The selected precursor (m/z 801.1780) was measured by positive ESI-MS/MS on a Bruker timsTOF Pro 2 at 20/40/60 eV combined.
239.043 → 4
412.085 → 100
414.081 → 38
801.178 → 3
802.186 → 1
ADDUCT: [2M+Na]+
FORMULA: C19H17ClFN3O3
RDBE: 12
